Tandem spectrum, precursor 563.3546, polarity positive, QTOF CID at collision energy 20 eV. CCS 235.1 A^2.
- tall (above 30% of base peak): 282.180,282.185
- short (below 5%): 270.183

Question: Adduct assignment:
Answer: [2M+H]+
Question: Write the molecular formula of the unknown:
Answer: C14H23N3O3
Question: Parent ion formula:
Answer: C28H47N6O6+
Question: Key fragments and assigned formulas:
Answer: 282.180 C14H24N3O3+
